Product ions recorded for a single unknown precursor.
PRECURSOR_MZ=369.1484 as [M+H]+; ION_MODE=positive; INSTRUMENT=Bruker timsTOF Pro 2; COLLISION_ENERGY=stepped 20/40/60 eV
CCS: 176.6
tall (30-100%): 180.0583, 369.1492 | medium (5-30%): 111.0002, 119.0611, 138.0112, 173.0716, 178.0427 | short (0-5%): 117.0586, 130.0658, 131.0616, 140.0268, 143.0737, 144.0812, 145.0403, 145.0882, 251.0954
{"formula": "C20H21ClN4O", "smiles": "c1ccc2ncn(CCC(=O)NC3CCN(c4cccc(Cl)c4)C3)c2c1"}
